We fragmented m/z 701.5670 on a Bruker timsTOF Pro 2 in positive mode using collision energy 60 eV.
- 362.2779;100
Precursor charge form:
[2M+Na]+
What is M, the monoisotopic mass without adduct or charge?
339.2886
Based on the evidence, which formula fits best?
C19H37N3O2
